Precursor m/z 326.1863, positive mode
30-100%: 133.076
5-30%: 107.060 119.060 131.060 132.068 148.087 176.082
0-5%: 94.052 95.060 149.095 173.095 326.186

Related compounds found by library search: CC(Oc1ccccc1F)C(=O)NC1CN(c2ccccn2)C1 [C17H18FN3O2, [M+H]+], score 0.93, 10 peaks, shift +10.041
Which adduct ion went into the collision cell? [M+H]+
Candidate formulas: C19H23N3O2 (0.0 ppm), C14H26F3N3S (-2.9 ppm), C16H24FN3O3 (-3.5 ppm); 13 CHNOPSFCl formulas within 5 ppm
Which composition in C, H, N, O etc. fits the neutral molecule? C19H23N3O2
Annotate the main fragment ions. 176.082 C9H10N3O+, 148.087 C8H10N3+, 133.076 C8H9N2+, 132.068 C8H8N2+, 131.060 C8H7N2+, 119.060 C7H7N2+, 107.060 C6H7N2+, 94.052 C5H6N2+
Moieties: amide, benzene ring, pyridine
What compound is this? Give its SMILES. CC(C)c1ccc(OCC(=O)NC2CN(c3ccccn3)C2)cc1
Instrument: Orbitrap ID-X
CE: 45% (normalized)
